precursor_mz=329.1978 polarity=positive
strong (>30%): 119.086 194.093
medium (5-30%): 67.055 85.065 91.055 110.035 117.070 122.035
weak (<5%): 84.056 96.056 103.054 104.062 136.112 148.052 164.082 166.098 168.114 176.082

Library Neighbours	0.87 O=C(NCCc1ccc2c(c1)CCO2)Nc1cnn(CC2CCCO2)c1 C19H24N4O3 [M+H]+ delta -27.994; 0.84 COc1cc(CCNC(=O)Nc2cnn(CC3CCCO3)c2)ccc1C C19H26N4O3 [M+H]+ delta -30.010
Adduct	[M+H]+
Formula	C18H24N4O2
Precursor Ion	C18H25N4O2+
Fragments	194.093 C9H12N3O2+, 119.086 C9H11+, 85.065 C5H9O+
Diagnostic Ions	91.055 = benzyl/tropylium
Smiles	Cc1cccc(CCNC(=O)Nc2cnn(CC3CCCO3)c2)c1
Name	1-[2-(3-methylphenyl)ethyl]-3-{1-[(oxolan-2-yl)methyl]-1H-pyrazol-4-yl}urea
Instrument	Bruker timsTOF Pro 2
Collision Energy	40 eV
Ccs	184.0
